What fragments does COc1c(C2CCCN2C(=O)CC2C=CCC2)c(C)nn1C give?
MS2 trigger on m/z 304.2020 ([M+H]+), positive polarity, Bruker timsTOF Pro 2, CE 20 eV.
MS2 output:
70.065,100 = C4H8N+
127.087,9 = C6H11N2O+
178.123,20 = C11H16NO+
304.202,86 = C17H26N3O2+
CCS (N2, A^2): 173.9
